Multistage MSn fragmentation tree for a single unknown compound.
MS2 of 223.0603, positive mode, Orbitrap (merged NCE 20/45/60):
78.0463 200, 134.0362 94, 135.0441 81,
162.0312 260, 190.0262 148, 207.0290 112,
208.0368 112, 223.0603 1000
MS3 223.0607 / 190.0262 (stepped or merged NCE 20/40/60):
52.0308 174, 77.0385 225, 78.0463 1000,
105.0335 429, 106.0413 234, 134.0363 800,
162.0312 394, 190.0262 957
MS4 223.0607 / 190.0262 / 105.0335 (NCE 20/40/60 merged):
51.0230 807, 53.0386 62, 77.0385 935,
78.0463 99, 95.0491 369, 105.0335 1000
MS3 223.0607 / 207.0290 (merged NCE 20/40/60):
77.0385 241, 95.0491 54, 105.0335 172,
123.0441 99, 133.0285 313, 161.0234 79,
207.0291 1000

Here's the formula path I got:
C11H11O5+, minus CH5O gives C10H6O4+
C11H11O5+, minus CH4 gives C10H7O5+
Q: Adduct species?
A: [M+H]+
Q: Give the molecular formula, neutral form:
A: C11H10O5
Q: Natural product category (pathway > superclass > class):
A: Shikimates and Phenylpropanoids > Coumarins > Simple coumarins
Q: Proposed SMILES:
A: COc1cc2ccc(=O)oc2c(OC)c1O
Q: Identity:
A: Isofraxidin
Q: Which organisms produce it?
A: Eleutherococcus senticosus, Artemisia minor and 26 more
